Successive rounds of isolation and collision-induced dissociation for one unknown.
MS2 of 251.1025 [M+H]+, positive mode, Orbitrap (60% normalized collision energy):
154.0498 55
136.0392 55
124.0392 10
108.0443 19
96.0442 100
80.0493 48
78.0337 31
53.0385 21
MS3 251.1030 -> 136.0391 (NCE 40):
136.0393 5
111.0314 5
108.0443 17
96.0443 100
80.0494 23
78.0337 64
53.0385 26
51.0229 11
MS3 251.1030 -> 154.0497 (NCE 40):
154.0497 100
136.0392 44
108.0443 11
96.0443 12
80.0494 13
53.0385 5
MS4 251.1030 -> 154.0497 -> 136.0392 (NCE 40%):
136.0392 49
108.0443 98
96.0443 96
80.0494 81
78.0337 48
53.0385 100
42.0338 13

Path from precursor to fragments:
C12H15N2O4+ -(C5H9NO2)-> C7H6NO2+
1. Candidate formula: C12H14N2O4
2. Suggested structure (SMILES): COc1ncccc1C(=O)N1CCC(C(=O)O)C1
